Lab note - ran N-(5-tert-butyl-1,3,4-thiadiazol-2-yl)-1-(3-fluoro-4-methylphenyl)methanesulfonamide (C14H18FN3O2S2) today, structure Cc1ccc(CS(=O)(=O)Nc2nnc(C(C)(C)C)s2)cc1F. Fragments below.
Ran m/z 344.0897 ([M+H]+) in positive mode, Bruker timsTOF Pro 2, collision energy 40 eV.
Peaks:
-----
[77.0393, 0.02]
[102.0131, 0.03] C2H4N3S+
[103.0554, 0.06]
[123.0614, 1.00] C8H8F+
[158.0758, 0.10]
[265.1056, 0.02]
[280.1271, 0.04]
-----
Ion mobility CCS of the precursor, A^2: 170.5
